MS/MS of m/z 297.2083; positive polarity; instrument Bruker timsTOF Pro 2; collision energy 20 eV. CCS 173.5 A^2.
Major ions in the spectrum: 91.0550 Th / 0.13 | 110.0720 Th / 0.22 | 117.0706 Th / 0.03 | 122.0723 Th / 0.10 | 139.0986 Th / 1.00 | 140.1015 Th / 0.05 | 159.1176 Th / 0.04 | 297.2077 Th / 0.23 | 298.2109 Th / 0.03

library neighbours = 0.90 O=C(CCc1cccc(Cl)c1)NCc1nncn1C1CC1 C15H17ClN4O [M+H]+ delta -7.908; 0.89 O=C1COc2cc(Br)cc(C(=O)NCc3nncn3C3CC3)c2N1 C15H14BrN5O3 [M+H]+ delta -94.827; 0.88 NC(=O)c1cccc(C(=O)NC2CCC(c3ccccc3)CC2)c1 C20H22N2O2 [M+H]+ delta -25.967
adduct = [M+H]+
formula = C18H24N4
fragments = 139.0986 C6H11N4+; 110.0720 C5H8N3+; 91.0550 C7H7+
rdbe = 9
groups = secondary amine, benzene ring
smiles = C1Cc2nnc(CNC(CC3CCC3)c3ccccc3)n2C1
